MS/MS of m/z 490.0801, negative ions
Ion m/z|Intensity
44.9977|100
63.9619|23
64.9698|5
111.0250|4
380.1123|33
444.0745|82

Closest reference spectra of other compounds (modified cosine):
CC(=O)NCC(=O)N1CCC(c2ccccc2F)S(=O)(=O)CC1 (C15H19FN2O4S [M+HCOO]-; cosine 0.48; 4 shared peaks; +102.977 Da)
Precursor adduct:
[M+HCOO]-
Candidate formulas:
C22H20FNO4S2 (+0.3 ppm), C14H22ClF2N5O3S2 (-0.4 ppm), C14H28Cl2F2NO4PS (-0.6 ppm), C25H19NO3S2 (+2.8 ppm), C17H13ClF5N7 (-5.0 ppm); 154 CHNOPSFCl formulas within 5 ppm
Determine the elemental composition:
C22H20FNO4S2
Fragmentation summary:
444.0745 C22H19FNO4S2-; 380.1123 C22H19FNO2S-; 111.0250 C6H4FO-; 64.9698 HO2S-; 63.9619 O2S-
SMILES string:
O=C(c1cccc(Oc2ccc(F)cc2)c1)N1CCC(c2cccs2)S(=O)(=O)CC1
Instrument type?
Orbitrap ID-X
Collision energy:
NCE 15/20/60 merged
